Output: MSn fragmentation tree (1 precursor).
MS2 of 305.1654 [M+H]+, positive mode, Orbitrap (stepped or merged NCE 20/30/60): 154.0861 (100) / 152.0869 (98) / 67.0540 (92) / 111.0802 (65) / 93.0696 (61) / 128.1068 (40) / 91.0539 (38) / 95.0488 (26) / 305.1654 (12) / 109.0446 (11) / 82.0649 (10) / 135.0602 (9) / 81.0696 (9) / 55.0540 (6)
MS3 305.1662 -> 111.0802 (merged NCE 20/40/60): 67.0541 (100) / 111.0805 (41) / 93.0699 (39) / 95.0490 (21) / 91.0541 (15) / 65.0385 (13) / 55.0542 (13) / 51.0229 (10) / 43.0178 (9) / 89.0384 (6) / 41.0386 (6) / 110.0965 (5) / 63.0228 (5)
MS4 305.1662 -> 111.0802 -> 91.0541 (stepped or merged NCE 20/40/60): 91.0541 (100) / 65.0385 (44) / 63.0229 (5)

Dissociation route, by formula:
C17H22FN2O2+ -(C10H11FN2O)-> C7H11O+ -(H4O)-> C7H7+
1. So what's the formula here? C17H21FN2O2
2. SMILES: O=C(NC1CC1c1cccc(F)c1)N1C2CCC1C(CO)C2
3. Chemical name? N-[2-(3-fluorophenyl)cyclopropyl]-2-(hydroxymethyl)-7-azabicyclo[2.2.1]heptane-7-carboxamide
